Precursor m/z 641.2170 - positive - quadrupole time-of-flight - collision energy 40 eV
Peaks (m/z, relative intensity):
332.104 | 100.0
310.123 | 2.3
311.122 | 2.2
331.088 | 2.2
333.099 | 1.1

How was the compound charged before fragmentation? [2M+Na]+. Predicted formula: C14H19N3O3S.
